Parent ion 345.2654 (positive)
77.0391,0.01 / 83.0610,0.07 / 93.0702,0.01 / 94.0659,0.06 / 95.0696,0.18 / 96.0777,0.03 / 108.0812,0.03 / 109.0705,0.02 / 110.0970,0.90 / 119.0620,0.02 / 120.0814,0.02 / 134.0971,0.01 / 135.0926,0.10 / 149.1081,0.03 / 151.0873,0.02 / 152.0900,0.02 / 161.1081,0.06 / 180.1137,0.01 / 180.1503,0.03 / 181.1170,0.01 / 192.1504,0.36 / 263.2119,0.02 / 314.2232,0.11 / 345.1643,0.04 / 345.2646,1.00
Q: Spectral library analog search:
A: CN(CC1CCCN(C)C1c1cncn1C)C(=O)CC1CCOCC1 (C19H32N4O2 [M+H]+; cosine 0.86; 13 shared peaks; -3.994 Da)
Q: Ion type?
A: [M+H]+
Q: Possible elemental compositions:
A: C20H32N4O (+1.5 ppm), C17H33FN4O2 (-1.8 ppm), C19H37ClN2O (-3.8 ppm), C19H36O5 (+5.4 ppm); 11 CHNOPSFCl formulas within 10 ppm
Q: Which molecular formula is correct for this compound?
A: C20H32N4O
Q: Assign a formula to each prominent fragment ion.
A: 314.2232 C19H28N3O+, 192.1504 C11H18N3+, 110.0970 C7H12N+
Q: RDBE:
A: 7
Q: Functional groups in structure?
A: amide, tertiary amine, piperidine, imidazole
Q: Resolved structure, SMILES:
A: CN(CC1CCCN(C)C1c1cncn1C)C(=O)C(C1CC1)C1CC1
Q: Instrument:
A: Bruker timsTOF Pro 2
Q: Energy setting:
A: stepped 20/40/60 eV
Q: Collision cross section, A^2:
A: 185.0
